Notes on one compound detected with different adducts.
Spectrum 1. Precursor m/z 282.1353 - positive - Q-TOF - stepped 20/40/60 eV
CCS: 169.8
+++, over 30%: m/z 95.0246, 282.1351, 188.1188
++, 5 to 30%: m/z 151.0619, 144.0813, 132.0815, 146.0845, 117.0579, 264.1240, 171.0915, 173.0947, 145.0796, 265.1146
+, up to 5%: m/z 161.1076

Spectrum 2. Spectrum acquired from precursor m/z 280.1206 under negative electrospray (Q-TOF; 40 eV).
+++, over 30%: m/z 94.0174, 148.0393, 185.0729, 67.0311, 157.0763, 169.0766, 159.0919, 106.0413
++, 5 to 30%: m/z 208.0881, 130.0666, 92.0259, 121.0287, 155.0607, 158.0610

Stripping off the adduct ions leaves 281.1280 from 282.1353 as [M+H]+; 281.1279 from 280.1206 as [M-H]-.
1. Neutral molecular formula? C15H15N5O
2. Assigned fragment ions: from the [M-H]- precursor, 185.0729 C11H9N2O-; 169.0766 C11H9N2-; 159.0919 C10H11N2-; 157.0763 C10H9N2-; 67.0311 C3H3N2-
3. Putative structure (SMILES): c1(C)ccc(-n2cc(NC(=O)c3cc[nH]n3)cn2)c(C)c1
